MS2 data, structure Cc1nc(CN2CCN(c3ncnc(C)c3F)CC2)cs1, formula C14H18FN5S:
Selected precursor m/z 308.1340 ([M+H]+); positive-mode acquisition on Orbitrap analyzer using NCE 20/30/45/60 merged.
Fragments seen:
308.1339 (999), 112.0213 (927), 70.9947 (538), 154.0774 (290), 130.0320 (93), 44.9792 (52), 127.0664 (32)
